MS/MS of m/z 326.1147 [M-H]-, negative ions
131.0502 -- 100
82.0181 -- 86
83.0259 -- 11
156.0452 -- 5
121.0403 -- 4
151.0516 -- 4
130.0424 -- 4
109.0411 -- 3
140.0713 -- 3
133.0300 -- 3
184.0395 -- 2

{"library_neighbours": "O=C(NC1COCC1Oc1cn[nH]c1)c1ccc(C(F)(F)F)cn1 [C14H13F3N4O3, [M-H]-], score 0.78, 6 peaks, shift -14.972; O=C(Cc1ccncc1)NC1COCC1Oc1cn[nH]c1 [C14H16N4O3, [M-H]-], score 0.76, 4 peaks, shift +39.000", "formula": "C17H17N3O4", "fragments": "156.0452 C10H6NO-, 151.0516 C7H7N2O2-, 131.0502 C9H7O-, 121.0403 C6H5N2O-, 109.0411 C5H5N2O-, 83.0259 C3H3N2O-, 82.0181 C3H2N2O-", "smiles": "Cc1oc2ccccc2c1C(=O)NC1COCC1Oc1cn[nH]c1", "instrument": "Bruker timsTOF Pro 2", "collision_energy": "40 eV", "ccs": "177.0"}
